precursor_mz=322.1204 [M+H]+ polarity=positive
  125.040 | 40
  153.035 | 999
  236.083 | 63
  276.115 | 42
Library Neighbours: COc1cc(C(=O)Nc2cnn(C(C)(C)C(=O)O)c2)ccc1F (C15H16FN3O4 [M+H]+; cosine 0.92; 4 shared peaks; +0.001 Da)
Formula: C15H16FN3O4
Fragments: 276.115 C14H15FN3O2+; 236.083 C11H11FN3O2+; 153.035 C8H6FO2+; 125.040 C7H6FO+
Smiles: COc1ccc(C(=O)Nc2cnn(C(C)(C)C(=O)O)c2)cc1F
Instrument: Bruker timsTOF Pro 2
Collision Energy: 40 eV
Ccs: 179.6
